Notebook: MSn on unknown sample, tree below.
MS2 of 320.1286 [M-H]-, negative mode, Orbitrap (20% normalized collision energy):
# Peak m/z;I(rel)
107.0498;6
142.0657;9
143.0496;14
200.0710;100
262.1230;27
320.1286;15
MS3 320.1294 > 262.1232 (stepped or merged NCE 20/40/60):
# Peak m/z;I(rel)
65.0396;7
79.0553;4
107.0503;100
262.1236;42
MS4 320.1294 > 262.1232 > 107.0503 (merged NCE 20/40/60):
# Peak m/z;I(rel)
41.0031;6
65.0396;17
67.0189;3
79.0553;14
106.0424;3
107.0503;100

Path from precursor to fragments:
C20H18NO3- -(C2H2O2)-> C18H16NO- -(C11H9N)-> C7H7O-
- What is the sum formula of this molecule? C20H19NO3
- Compound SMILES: O=C(COc1ccc2ccccc2c1)NCCc1cccc(O)c1
